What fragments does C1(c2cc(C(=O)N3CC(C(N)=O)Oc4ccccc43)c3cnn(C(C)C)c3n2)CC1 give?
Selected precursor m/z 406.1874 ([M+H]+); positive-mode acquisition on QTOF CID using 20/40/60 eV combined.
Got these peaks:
+ (≤ 5 %): 265.1085,293.1037,104.0498,103.0546,130.0658,144.0560,157.0642,77.0389. ++ (5–30 %): 186.0668,364.1415,131.0617. +++ (> 30 %): 406.1885,159.0796,228.1136,200.1186,158.0718.
